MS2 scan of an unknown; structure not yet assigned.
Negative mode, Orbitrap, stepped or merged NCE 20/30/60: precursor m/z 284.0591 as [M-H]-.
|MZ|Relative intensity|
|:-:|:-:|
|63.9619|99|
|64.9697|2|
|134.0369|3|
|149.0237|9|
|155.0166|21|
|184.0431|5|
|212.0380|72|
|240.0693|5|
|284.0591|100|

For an [M-H]- ion, the uncharged species has mass 284.0591 + 1.0073 = 285.0664 Da.
Against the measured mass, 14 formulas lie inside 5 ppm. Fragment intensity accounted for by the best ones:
C7H16ClN5O3S +0.5 ppm, 90%
C10H17F2NO2S2 -1.8 ppm, 99%
C12H15NO5S -2.5 ppm, 100%
Fragment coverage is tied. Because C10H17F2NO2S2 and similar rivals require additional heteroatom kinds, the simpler C12H15NO5S is chosen (-2.5 ppm; RDBE 6).
Observed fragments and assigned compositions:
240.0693 C11H14NO3S-, loss of carbon dioxide (CO2)
212.0380 C9H10NO3S-, loss of C3H4O2
184.0431 C8H10NO2S-, loss of C4H4O3
155.0166 C7H7O2S-, loss of C5H7NO3
63.9619 O2S-, loss of C12H14NO3
Compound: C1CN(S(=O)(=O)Cc2cccc(C(=O)O)c2)CC1O; Formula: C12H15NO5S
